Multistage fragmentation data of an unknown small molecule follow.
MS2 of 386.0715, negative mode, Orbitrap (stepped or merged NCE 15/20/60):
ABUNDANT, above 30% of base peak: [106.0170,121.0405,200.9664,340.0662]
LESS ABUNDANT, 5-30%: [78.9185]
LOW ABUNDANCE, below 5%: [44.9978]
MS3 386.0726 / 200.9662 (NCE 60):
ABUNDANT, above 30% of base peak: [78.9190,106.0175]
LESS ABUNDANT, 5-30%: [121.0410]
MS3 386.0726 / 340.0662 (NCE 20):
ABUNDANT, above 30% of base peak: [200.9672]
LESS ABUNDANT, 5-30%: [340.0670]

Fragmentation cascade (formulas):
C15H21BrN3O4-, minus C9H15NO3 gives C6H6BrN2O-
C15H21BrN3O4-, minus CH2O2 gives C14H19BrN3O2-
{"adduct": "[M+HCOO]-", "formula": "C14H20BrN3O2", "smiles": "CC(C)C1(CNC(=O)Nc2cc(=O)n(C)cc2Br)CC1"}
